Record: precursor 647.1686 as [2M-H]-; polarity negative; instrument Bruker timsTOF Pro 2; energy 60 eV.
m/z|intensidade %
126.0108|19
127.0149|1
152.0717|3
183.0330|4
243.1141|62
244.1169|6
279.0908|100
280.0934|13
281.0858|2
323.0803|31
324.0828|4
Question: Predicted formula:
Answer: C15H17ClN2O4
Question: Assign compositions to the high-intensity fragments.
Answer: 323.0803 C15H16ClN2O4-; 279.0908 C14H16ClN2O2-; 243.1141 C14H15N2O2-
Question: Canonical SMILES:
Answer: O=C(CN1CCCCCC1=O)Nc1cc(Cl)cc(C(=O)O)c1
